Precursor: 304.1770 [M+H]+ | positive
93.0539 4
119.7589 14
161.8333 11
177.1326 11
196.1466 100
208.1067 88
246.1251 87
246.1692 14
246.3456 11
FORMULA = C15H21N5O2
FRAGMENTS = 246.1692 C13H20N5+; 208.1067 C10H14N3O2+
SMILES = CCn1cc(OC2CCCC2NC(=O)c2cn[nH]c2C)cn1
NAME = N-[(1S,2R)-2-[(1-ethyl-1H-pyrazol-4-yl)oxy]cyclopentyl]-5-methyl-1H-pyrazole-4-carboxamide
INSTRUMENT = Bruker timsTOF Pro 2
COLLISION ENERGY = 20 eV
CCS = 246.6
